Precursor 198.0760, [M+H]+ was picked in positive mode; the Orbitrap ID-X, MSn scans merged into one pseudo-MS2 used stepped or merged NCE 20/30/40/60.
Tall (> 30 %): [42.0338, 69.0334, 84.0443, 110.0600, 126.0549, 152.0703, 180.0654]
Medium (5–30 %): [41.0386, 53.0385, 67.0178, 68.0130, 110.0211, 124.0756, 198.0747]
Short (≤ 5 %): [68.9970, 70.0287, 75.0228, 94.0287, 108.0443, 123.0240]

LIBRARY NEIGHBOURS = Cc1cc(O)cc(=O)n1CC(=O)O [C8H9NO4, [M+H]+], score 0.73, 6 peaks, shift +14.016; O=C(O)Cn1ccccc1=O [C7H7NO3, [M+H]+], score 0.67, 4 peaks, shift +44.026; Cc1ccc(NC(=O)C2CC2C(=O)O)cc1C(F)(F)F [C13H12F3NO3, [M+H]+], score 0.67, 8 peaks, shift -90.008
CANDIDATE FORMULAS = C9H11NO4 (-0.4 ppm), C7H13F2NOS (+0.7 ppm)
FORMULA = C9H11NO4
FRAGMENTS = 180.0654 C9H10NO3+, 152.0703 C8H10NO2+, 126.0549 C6H8NO2+
CLASS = Organic acids and derivatives / Carboxylic acids and derivatives
GROUPS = carboxylic acid; pyridine
NAME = 2-(4-hydroxy-6-methyl-2-oxopyridin-1(2H)-yl)propanoic acid
SMILES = Cc1cc(O)cc(=O)n1C(C)C(=O)O
